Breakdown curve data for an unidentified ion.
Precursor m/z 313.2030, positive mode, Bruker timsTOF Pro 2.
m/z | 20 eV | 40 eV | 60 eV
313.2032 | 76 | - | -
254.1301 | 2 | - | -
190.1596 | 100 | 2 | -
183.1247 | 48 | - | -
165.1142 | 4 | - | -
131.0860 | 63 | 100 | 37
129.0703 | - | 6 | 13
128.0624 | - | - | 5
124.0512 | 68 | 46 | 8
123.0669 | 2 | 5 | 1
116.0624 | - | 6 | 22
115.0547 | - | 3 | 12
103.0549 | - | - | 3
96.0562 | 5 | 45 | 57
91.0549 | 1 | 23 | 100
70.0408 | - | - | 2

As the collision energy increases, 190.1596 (C13H20N+) gives way to 91.0549 (C7H7+) as the dominant ion.
1. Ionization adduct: [M+H]+
2. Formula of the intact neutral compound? C18H24N4O
3. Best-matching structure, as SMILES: CCCN(C(=O)CCc1nnc[nH]1)C1CCc2ccccc2C1
